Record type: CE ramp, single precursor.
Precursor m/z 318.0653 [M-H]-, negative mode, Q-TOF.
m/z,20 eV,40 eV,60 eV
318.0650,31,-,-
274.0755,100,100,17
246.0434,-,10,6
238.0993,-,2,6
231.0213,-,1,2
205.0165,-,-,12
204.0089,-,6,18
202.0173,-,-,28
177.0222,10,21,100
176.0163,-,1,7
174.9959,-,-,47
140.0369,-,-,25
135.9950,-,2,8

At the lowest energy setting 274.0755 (C14H13ClN3O-) is the base peak; at the highest, 177.0222 (C9H6ClN2-) is.
{"fragments": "274.0755 C14H13ClN3O-, 246.0434 C12H9ClN3O-, 205.0165 C10H6ClN2O-, 202.0173 C10H5ClN3-, 177.0222 C9H6ClN2-, 140.0369 C6H6NO3-", "formula": "C15H14ClN3O3", "smiles": "O=C(O)C1CCCN1C(=O)c1cc(-c2ccc(Cl)cc2)n[nH]1", "name": "(2R)-1-[3-(4-chlorophenyl)-1H-pyrazole-5-carbonyl]pyrrolidine-2-carboxylic acid"}
